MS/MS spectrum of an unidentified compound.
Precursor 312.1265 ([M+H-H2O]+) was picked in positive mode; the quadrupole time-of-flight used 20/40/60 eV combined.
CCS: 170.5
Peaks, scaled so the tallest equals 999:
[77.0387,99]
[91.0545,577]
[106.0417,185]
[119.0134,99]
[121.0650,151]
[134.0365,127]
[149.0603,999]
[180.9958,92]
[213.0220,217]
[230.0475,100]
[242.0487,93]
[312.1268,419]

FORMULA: C15H23NO5S
GROUPS: ester, alcohol, methoxy, sulfonamide, benzene ring
SMILES: COC(=O)c1cccc(S(=O)(=O)NC(C)(C)C(C)(C)O)c1C
